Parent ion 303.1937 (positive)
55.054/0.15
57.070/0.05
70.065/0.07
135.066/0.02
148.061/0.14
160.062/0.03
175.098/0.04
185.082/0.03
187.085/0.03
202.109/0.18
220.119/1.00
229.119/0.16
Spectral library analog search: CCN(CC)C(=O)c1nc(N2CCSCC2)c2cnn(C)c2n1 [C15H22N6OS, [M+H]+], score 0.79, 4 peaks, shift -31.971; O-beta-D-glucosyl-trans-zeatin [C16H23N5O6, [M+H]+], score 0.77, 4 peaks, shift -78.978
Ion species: [M+H]+
So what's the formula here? C15H22N6O
Give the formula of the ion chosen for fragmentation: C15H23N6O+
Hallmark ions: 70.065 = pyrrolinium (proline/pyrrolidine immonium), 57.070 = butyl cation
What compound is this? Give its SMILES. CC(C)CNC(=O)c1nc(N2CCCC2)c2cnn(C)c2n1
Which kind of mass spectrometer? Orbitrap ID-X
Energy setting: NCE 60%
